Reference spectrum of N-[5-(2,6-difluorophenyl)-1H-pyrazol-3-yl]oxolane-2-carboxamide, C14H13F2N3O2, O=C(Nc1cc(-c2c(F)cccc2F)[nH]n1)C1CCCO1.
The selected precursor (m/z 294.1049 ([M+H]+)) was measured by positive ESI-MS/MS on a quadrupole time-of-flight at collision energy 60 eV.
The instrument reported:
mz:
71.049 107.029 122.040 125.021 127.036 134.040 140.031 142.046 147.035 148.055 149.052 151.035 152.030 154.047 155.044 159.035 160.045 166.046 179.042 196.068
intensity:
71 19 13 18 100 28 26 33 18 12 33 27 80 71 18 26 12 29 66 60
annotation:
[C4H7O+] - - - - - - - - - - - - - - [C9H4FN2+] - - [C9H5F2N2+] [C9H8F2N3+]
CCS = 163.9
